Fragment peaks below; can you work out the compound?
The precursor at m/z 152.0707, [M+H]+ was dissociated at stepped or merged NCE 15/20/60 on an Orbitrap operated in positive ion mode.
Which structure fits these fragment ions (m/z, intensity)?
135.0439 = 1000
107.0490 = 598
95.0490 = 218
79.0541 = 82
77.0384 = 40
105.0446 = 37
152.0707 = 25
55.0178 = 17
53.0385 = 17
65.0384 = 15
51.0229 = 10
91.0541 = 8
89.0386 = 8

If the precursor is [M+H]+, then M = 152.0707 - 1.0073 = 151.0634 Da.
Exactly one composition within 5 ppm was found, C8H9NO2, at +0.6 ppm and RDBE 5.
Working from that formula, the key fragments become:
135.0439 C8H7O2+, loss of ammonia (H3N)
107.0490 C7H7O+, loss of CH3NO
95.0490 C6H7O+, loss of C2H3NO
79.0541 C6H7+, loss of C2H3NO2
77.0384 C6H5+, loss of C2H5NO2; phenyl
Structural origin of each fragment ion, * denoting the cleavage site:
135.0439 *Cc1ccc(C(=O)O)cc1
107.0490 *C(=O)c1ccc(*)cc1
79.0541 *c1ccc(*)cc1
77.0384 *c1ccc(*)cc1
Class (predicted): Benzene and substituted derivatives / Benzoic acids and derivatives
Thus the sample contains 4-(Aminomethyl)benzoic acid (C8H9NO2), drawn as OC(=O)c1ccc(CN)cc1.
